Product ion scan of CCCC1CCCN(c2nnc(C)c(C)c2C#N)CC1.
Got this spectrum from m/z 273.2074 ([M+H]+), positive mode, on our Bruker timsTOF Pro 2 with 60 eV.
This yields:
77.0387(25) [C6H5+]  91.0294(79)  93.0449(35)  105.0449(44) [C6H5N2+]  106.0521(25) [C6H6N2+]  107.0606(20) [C6H7N2+]  117.0451(27) [C7H5N2+]  132.0556(23) [C7H6N3+]  133.0636(47) [C7H7N3+]  134.0708(78) [C7H8N3+]  149.0826(61) [C7H9N4+]  161.0826(100) [C8H9N4+]
Ion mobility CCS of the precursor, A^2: 168.6
